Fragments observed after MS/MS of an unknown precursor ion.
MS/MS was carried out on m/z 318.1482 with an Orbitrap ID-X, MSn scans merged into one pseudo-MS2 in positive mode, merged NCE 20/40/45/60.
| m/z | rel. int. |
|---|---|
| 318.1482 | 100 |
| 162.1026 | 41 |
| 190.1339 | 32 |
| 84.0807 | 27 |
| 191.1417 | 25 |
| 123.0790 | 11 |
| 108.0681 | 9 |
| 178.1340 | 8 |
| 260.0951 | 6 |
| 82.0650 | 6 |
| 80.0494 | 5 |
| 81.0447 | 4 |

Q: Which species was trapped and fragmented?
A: [M+H]+
Q: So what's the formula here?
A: C16H20ClN5
Q: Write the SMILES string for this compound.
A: Cc1cc(CNc2ccc(Cl)cn2)nc(N2CCCCC2)n1
